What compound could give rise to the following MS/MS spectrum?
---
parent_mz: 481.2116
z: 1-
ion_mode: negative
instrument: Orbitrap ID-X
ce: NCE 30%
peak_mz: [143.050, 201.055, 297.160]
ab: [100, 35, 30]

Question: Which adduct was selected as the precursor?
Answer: [M-H]-
Question: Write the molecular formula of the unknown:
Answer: C30H30N2O4
Question: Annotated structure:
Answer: c12ccccc1ccc(OCC(=O)NC1CCCCC1NC(=O)COc1ccc3ccccc3c1)c2
Question: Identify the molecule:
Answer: 2-(2-naphthyloxy)-N-(2-{[(2-naphthyloxy)acetyl]amino}cyclohexyl)acetamide
